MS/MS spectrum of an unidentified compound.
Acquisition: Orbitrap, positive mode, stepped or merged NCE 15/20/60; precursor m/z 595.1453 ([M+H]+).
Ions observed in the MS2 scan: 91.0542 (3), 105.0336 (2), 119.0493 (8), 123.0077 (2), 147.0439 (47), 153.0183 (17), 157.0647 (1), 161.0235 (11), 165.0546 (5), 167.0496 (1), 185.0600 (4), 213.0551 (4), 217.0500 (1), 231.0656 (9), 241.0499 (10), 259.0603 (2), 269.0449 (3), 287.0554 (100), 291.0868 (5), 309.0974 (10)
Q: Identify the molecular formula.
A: C30H26O13
Q: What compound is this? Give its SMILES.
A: O=C(C=Cc1ccc(O)cc1)OCC1OC(Oc2ccc3c(=O)cc(-c4ccc(O)c(O)c4)oc3c2O)C(O)C(O)C1O
